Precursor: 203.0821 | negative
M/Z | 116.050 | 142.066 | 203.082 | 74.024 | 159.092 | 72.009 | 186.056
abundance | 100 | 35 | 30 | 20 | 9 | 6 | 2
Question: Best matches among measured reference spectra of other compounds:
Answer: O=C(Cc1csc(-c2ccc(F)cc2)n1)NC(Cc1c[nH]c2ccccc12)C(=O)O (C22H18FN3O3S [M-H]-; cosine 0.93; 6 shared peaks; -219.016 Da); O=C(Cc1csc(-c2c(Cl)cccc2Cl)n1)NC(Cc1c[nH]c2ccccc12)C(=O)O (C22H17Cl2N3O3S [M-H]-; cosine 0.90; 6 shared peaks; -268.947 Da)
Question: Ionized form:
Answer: [M-H]-
Question: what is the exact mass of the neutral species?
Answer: 204.0899
Question: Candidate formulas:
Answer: C6H13ClN6 (+1.7 ppm), C11H12N2O2 (-2.5 ppm), C6H12F4N2O (+3.9 ppm)
Question: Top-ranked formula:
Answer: C11H12N2O2
Question: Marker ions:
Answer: 74.024 = glycinate
Question: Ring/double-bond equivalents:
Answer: 7
Question: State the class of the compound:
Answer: Indoles and derivatives / Indolyl carboxylic acids and derivatives
Question: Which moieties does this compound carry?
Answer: carboxylic acid, primary amine, benzene ring, indole
Question: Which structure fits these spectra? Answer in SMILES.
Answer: c1cccc2[nH]cc(CC(N)C(=O)O)c12
Question: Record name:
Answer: tryptophan
Question: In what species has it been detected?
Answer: Atractylodes lancea, Solanum lycopersicum, Caenorhabditis elegans, Pisum sativum, among others
Question: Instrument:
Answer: Orbitrap ID-X, MSn scans merged into one pseudo-MS2
Question: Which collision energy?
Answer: merged NCE 20/30/40/60
